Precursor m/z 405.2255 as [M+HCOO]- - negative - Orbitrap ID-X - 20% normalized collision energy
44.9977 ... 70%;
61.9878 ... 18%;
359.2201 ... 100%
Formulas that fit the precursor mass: C18H28N6O2 (-0.2 ppm), C10H30ClFN10O (-1.0 ppm), C13H29ClN10 (+2.2 ppm), C23H30F2O (+2.3 ppm); 14 CHNOPSFCl formulas within 5 ppm. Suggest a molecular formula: C18H28N6O2. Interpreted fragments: 359.2201 C18H27N6O2-. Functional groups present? amide; tertiary amine; morpholine; pyrazole. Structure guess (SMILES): Cn1cc(C(=O)Nc2cnn(CCN3CCOCC3)c2)c(C(C)(C)C)n1.
